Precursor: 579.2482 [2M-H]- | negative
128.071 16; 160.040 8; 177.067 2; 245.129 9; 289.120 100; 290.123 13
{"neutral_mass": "290.1267", "formula": "C15H18N2O4", "rdbe": "8", "name": "1-[2-(phenylformamido)acetyl]piperidine-4-carboxylic acid", "smiles": "O=C(NCC(=O)N1CCC(C(=O)O)CC1)c1ccccc1", "instrument": "Bruker timsTOF Pro 2", "collision_energy": "20/40/60 eV combined", "ccs": "240.2"}
